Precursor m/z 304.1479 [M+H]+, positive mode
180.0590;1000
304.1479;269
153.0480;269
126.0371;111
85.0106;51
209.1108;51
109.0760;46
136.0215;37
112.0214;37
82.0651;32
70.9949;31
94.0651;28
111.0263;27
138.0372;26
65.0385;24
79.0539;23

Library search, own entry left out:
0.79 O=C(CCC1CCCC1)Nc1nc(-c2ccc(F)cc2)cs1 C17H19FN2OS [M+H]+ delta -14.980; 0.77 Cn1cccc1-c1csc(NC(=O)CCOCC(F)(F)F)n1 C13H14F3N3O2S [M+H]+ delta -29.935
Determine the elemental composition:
C16H21N3OS
Which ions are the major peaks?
180.0590 C8H10N3S+; 82.0651 C5H8N+
SMILES:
Cc1cc(C)c2sc(NC(=O)CCC3CCCC3)nc2n1
Instrument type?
Orbitrap ID-X, MSn scans merged into one pseudo-MS2
Energy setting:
NCE 20/30/40/60 merged
